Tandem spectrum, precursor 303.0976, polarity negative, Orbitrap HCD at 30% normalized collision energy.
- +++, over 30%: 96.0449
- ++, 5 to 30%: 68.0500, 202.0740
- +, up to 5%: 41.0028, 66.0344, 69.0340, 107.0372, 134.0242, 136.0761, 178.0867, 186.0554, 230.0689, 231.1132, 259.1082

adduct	[M-H]-
neutral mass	304.1059
formula	C15H16N2O5
precursor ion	C15H15N2O5-
fragments	96.0449 C5H6NO-, 68.0500 C4H6N-, 66.0344 C4H4N-
groups	carboxylic acid; amide; benzene ring
smiles	CCOc1ccc(NC(=O)CCc2ocnc2C(=O)O)cc1
